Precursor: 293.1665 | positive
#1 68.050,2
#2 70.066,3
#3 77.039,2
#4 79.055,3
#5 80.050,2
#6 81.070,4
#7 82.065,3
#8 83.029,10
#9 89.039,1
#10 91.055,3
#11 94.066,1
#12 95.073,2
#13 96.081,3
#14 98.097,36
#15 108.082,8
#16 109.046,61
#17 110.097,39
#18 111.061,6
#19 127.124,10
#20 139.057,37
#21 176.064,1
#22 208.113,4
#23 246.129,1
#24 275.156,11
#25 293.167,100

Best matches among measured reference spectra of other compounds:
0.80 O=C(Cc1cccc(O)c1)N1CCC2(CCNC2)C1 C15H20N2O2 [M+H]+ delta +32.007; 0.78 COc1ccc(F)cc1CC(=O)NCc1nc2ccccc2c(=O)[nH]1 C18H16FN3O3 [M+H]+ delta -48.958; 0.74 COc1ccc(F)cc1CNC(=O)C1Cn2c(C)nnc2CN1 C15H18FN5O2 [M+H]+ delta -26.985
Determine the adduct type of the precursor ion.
[M+H]+
Monoisotopic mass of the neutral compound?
292.1587
Formula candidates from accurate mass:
C17H25O2P (0.0 ppm), C16H21FN2O2 (+1.8 ppm), C14H26FO3P (-3.9 ppm); 14 CHNOPSFCl formulas within 10 ppm
MolecularFormula:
C16H21FN2O2
Calculated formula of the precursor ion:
C16H22FN2O2+
Top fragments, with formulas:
275.156 C16H20FN2O+; 139.057 C8H8FO+; 110.097 C7H12N+; 109.046 C7H6F+; 98.097 C6H12N+
Give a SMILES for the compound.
COc1ccc(F)cc1CC(=O)NC1(C2CCNC2)CC1
Instrument:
Bruker timsTOF Pro 2
CE:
stepped 20/40/60 eV
CCS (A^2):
167.0
